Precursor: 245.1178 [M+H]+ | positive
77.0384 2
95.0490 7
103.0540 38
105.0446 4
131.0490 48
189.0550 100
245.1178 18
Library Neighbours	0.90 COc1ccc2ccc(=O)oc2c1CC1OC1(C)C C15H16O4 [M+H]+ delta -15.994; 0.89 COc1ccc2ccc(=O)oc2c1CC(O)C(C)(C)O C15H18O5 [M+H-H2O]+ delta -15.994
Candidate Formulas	C7H18ClFN4O2 (+1.2 ppm), C6H18FN4O3P (+1.9 ppm), C15H16O3 (+2.4 ppm); 7 CHNOPSFCl formulas within 5 ppm
Formula	C15H16O3
Diagnostic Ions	77.0384 = phenyl
Rdbe	8
Class	Phenylpropanoids and polyketides / Coumarins and derivatives
Np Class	Shikimates and Phenylpropanoids > Coumarins > Simple coumarins
Smiles	COc1ccc2ccc(=O)oc2c1CC=C(C)C
Name	Osthole
Main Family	Apiaceae
Instrument	Orbitrap ID-X
Collision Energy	merged NCE 15/20/60
